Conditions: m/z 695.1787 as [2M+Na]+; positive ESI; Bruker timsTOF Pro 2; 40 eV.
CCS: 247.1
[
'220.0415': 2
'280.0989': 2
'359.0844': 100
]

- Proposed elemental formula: C16H17FN2O3S
